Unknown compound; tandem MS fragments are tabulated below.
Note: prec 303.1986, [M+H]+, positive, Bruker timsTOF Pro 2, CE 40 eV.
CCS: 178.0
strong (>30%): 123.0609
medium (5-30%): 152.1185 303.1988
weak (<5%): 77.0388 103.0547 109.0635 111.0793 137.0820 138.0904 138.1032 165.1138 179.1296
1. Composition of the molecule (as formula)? C17H23FN4
2. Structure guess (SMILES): Cc1cc(CN2CCn3c(CC(C)C)nnc3C2)ccc1F
